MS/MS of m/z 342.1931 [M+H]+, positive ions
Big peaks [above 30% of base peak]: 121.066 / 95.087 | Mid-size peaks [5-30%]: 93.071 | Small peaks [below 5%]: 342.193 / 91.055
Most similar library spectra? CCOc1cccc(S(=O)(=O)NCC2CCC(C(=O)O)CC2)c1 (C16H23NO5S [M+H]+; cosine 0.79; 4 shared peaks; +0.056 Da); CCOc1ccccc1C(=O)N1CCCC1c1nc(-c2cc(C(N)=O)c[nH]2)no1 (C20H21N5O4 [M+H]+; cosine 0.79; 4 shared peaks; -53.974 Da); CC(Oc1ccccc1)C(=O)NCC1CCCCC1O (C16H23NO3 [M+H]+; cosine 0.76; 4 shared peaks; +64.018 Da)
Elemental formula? C18H23N5O2
Note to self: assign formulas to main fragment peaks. 121.066 C8H9O+, 95.087 C7H11+, 93.071 C7H9+
Compound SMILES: COc1ccc(Cn2cnc(NC(=O)NC(C3CC3)C3CC3)n2)cc1
Instrument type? Bruker timsTOF Pro 2
Which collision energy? 20 eV
CCS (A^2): 192.3
